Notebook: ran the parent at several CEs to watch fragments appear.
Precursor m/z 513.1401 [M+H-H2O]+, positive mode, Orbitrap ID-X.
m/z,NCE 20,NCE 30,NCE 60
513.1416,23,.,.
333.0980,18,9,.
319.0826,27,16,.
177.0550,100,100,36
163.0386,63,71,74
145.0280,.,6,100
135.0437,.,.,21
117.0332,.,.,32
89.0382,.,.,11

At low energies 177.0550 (C10H9O3+) dominates the spectrum; 145.0280 (C9H5O2+) does so at high energies.
{"fragments": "333.0980 C17H17O7+, 319.0826 C16H15O7+, 177.0550 C10H9O3+, 163.0386 C9H7O3+, 145.0280 C9H5O2+, 135.0437 C8H7O2+, 117.0332 C8H5O+, 89.0382 C7H5+", "formula": "C26H26O12", "class": "Organic oxygen compounds / Organooxygen compounds", "name": "4-Caffeoyl-5-feruloylquinic acid", "smiles": "COc1cc(C=CC(=O)OC2CC(O)(C(=O)O)CC(O)C2OC(=O)C=Cc2ccc(O)c(O)c2)ccc1O", "main_genus": "Coffea"}
